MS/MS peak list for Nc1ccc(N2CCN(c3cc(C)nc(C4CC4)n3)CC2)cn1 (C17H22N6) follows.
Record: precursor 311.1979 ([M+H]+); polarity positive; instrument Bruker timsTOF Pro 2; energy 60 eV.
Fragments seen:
[117.045,100] "C7H5N2+"|[107.061,54] "C6H7N2+"|[133.077,51] "C8H9N2+"|[80.050,51] "C5H6N+"|[176.119,36] "C10H14N3+"|
[83.061,29] "C4H7N2+"|[109.076,29]|[81.045,26] "C4H5N2+"
